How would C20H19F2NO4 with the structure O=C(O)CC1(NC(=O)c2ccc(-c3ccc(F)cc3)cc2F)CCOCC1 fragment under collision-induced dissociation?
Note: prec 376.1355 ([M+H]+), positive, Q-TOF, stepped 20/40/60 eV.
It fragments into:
217.0465 1.000 / 234.0737 0.799 / 188.0442 0.178 / 189.0513 0.141 / 358.1255 0.120 / 376.1358 0.061 / 171.0611 0.057 / 169.0456 0.057
